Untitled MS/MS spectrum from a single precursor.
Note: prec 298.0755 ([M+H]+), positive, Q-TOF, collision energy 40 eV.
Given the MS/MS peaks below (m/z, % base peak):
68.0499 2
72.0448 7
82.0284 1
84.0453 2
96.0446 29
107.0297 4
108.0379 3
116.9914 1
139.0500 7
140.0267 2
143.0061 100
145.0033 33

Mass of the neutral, [M+H]+ basis: 298.0755 - 1.0073 = 297.0682 Da
Within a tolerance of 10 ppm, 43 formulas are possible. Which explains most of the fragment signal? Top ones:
C13H13ClFN3O2 +0.6 ppm, 100%
C12H13FN3O3P +1.2 ppm, 100%
C11H9F2N5O3 +3.0 ppm, 99%
C9H11F4N5S +3.7 ppm, 100%
C11H12FN5O2S -4.5 ppm, 100%
While C13H13ClFN3O2 and C9H11F4N5S explain an equal share of the peaks, the assignment goes to C13H13ClFN3O2 (+0.6 ppm, RDBE 8).
Assign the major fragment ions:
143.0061 C7H5ClF+, loss of C6H9N3O2
139.0500 C6H7N2O2+, loss of C7H7ClFN
108.0379 C7H5F+, loss of C6H9ClN3O2
107.0297 C7H4F+, loss of C6H10ClN3O2
96.0446 C5H6NO+, loss of C8H8ClFN2O
72.0448 C3H6NO+, loss of C10H8ClFN2O
Annotated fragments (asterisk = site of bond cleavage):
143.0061 *Cc1ccc(F)c(Cl)c1
139.0500 *C(=O)NCc1cc(C)no1
108.0379 *Cc1ccc(F)c(*)c1
107.0297 *Cc1ccc(F)c(*)c1
This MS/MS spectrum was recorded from O=C(NCc1ccc(F)c(Cl)c1)NCc1cc(C)no1, which has the formula C13H13ClFN3O2.
